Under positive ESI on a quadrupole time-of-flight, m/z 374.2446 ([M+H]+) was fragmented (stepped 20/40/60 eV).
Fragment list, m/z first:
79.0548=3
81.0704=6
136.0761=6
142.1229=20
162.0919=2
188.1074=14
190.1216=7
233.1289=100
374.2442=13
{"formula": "C21H31N3O3", "smiles": "COc1cccc(N2CCC(CNC(=O)N3CCOCC4(CCC4)C3)C2)c1"}
